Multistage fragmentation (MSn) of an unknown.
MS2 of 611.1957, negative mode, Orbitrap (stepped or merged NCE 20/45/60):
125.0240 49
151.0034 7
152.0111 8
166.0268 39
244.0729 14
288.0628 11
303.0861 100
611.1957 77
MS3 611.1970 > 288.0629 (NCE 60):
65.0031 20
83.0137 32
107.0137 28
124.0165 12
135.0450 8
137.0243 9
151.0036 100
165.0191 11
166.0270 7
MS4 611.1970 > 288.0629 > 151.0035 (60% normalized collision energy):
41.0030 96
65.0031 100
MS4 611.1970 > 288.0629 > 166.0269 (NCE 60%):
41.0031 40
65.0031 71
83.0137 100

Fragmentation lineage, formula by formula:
C28H35O15- -(C13H23O9)-> C15H12O6- -(C8H9O2)-> C7H3O4-
C28H35O15- -(C13H23O9)-> C15H12O6- -(C7H6O2)-> C8H6O4-
{"adduct": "[M-H]-", "formula": "C28H36O15", "np_class": "Shikimates and Phenylpropanoids / Flavonoids", "smiles": "C1(OC2C(Oc3cc(O)c(C(=O)CCc4ccc(OC)c(O)c4)c(O)c3)OC(CO)C(O)C2O)OC(C)C(O)C(O)C1O", "name": "neohesperidin dihydrochalcone", "reported_from": "Vicia faba, Citrus reticulata, Citrus deliciosa"}
